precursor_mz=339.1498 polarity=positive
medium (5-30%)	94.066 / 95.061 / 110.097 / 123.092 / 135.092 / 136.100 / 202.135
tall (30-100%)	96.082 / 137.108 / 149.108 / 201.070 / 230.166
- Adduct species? [M+H]+
- Formulas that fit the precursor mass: C11H21F2N6O2P (-1.9 ppm), C15H22N4O3S (+3.7 ppm), C12H20F2N4O5 (+6.9 ppm); 51 CHNOPSFCl formulas within 10 ppm
- Neutral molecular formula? C15H22N4O3S
- Can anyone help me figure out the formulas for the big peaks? 201.070 C8H13N2O2S+; 137.108 C8H13N2+; 96.082 C6H10N+
- Functional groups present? amide, sulfonamide, piperidine, pyrazole
- 2D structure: Cn1nc2c(c1S(=O)(=O)N1CCCC3CC31C(N)=O)CCCC2
- Compound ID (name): rac-(1R,6S)-2-[(2-methyl-4,5,6,7-tetrahydro-2H-indazol-3-yl)sulfonyl]-2-azabicyclo[4.1.0]heptane-1-carboxamide
- MS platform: Bruker timsTOF Pro 2
- CE: 40 eV
